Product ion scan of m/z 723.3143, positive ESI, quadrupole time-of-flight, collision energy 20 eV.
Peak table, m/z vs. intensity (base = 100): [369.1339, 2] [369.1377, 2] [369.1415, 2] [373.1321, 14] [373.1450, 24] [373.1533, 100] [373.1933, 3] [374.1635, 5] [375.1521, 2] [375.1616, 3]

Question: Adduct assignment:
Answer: [2M+Na]+
Question: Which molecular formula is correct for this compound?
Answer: C21H22N2O3
Question: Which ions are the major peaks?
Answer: 373.1533 C21H22N2NaO3+
